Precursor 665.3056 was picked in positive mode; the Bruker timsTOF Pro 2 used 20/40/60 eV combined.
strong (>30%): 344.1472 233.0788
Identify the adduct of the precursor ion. [2M+Na]+. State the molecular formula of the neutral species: C17H23NO5. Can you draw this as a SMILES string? COc1cccc(COC(C)C(=O)N2CCCCC2C(=O)O)c1. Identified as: (2R)-1-{2-[(3-methoxyphenyl)methoxy]propanoyl}piperidine-2-carboxylic acid.
